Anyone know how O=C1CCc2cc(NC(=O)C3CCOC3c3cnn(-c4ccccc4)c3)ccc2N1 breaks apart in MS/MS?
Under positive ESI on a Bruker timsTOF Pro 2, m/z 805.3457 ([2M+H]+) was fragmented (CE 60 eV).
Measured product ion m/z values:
**30-100%** 403.177
**5-30%** 215.119
**0-5%** 161.071, 197.108, 317.142
Ion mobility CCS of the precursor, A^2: 288.7
